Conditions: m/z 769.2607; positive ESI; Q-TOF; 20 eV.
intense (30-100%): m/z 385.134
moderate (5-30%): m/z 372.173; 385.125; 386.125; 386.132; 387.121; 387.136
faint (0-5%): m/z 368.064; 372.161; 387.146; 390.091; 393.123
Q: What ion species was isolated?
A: [2M+H]+
Q: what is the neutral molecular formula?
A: C19H20N4O3S
Q: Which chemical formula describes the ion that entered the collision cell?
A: C38H41N8O6S2+
